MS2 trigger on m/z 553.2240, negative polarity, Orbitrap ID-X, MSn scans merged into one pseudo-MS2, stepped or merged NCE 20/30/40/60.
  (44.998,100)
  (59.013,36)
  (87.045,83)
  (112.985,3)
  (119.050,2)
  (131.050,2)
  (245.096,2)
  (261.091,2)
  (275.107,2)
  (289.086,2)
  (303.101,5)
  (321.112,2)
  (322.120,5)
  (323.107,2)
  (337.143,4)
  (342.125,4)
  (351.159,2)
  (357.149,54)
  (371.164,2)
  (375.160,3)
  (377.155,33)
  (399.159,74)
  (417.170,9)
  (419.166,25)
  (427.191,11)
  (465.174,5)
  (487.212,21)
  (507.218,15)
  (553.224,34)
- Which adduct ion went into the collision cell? [M+HCOO]-
- What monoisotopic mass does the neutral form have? 508.2273
- Possible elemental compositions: C30H33FO6 (-0.6 ppm), C24H34FN4O5P (+1.4 ppm), C27H34F2O7 (-2.9 ppm), C21H40Cl2F2N2O5 (-4.8 ppm); 156 CHNOPSFCl formulas within 5 ppm
- Formula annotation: C27H34F2O7
- Marker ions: 59.013 = acetate or sugar cross-ring ion
- Compound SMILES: CCCC(=O)OC1(C(=O)COC(C)=O)CCC2C3CC(F)C4=CC(=O)C=CC4(C)C3(F)C(O)CC21C
- Identity: difluprednate
